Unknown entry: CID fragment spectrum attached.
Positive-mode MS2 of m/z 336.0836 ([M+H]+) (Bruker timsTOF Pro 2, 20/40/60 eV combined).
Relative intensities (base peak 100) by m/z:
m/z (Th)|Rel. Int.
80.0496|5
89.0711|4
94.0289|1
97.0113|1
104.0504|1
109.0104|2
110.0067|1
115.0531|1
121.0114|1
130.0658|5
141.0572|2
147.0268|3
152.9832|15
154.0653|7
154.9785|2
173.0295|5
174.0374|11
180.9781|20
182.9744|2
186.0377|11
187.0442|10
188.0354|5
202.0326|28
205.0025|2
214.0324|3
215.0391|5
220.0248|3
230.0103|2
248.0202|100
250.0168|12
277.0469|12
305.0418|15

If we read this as [M+H]+, the neutral should be 336.0836 - 1.0073 = 335.0763 Da.
A 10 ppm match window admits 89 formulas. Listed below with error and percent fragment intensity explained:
C9H16F3N3O5S +0.1 ppm, 91%
C15H17N3O2S2 +0.3 ppm, 93%
C11H13F3N5O2P +1.3 ppm, 90%
C10H12F3N7OS -3.9 ppm, 86%
The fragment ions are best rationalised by C15H17N3O2S2 (delta +0.3 ppm, RDBE 9).
Product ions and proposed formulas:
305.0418 C14H13N2O2S2+, loss of methylamine (CH5N)
248.0202 C12H10NOS2+, loss of C3H8N2O
202.0326 C11H8NOS+, loss of C4H10N2OS
180.9781 C8H5OS2+, loss of C7H13N3O
152.9832 C7H5S2+, loss of C8H13N3O2
Structural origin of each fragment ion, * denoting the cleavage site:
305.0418 *C(=O)CNC(=O)c1c(-n2cccc2)sc2c1CCSC2
248.0202 *C(=O)c1c(-n2cccc2)sc2c1CCSC2
180.9781 *C(=O)c1c(*)sc2c1CCSC2
152.9832 *c1sc2c(c1*)CCSC2
Taken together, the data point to c1cccn1-c1sc2c(c1C(=O)NCC(=O)NC)CCSC2 (C15H17N3O2S2).
